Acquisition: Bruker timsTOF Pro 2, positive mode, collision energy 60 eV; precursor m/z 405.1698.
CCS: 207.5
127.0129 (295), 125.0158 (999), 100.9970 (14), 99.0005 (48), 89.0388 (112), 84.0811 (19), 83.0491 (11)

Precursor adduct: [M+H]+
Mass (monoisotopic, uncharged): 404.1615
Candidate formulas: C22H25FO6 (-2.5 ppm), C20H25ClN4O3 (+2.5 ppm), C26H20N4O (-2.9 ppm), C18H26F6OS (+4.1 ppm), C17H27Cl2FN6 (-8.2 ppm); 142 CHNOPSFCl formulas within 10 ppm
What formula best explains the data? C20H25ClN4O3
Hallmark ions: 125.0158 = chlorobenzyl
List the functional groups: urea, benzene ring, morpholine, pyrazole, aryl chloride
Top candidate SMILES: CC1(C)CN(C(=O)Nc2cnn(Cc3ccc(Cl)cc3)c2)CC2(CCOC2)O1
